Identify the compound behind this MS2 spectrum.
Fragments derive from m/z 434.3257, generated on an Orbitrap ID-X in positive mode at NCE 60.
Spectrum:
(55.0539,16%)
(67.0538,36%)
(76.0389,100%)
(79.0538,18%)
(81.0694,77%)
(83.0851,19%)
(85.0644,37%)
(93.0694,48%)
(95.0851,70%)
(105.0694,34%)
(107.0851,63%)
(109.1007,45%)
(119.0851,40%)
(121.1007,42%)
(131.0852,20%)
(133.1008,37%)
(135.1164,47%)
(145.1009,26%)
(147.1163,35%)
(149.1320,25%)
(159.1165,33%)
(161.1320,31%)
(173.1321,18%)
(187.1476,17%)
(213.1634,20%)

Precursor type [M+H]+; M(neutral) = 434.3257 - 1.0073 = 433.3184 Da.
12 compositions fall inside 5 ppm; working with C26H43NO4 (-1.8 ppm; RDBE 6).
Key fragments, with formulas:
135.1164 C10H15+, loss of C16H29NO4
121.1007 C9H13+, loss of C17H31NO4
119.0851 C9H11+, loss of C17H33NO4
109.1007 C8H13+, loss of C18H31NO4
107.0851 C8H11+, loss of C18H33NO4
95.0851 C7H11+, loss of C19H33NO4
93.0694 C7H9+, loss of C19H35NO4
81.0694 C6H9+, loss of C20H35NO4
76.0389 C2H6NO2+, loss of C24H38O2
The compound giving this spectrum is Glycolithocholic acid, C26H43NO4, SMILES CC(CCC(=O)NCC(=O)O)C1CCC2C3CCC4CC(O)CCC4(C)C3CCC12C.
Natural-product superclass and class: Terpenoids / Steroids / Cholane steroids
